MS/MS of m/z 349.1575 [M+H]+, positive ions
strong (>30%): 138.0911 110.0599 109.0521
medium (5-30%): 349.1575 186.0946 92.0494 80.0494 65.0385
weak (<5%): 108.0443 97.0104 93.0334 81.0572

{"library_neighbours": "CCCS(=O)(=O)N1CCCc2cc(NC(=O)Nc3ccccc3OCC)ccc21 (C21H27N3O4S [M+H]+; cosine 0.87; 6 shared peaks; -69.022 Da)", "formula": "C18H24N2O3S", "groups": "alcohol, urea, benzene ring, thiophene", "smiles": "OCCC(CCNC(=O)Nc1ccccc1OCC)c1cccs1", "instrument": "Orbitrap ID-X, MSn scans merged into one pseudo-MS2", "collision_energy": "NCE 15/20/40/60 merged"}
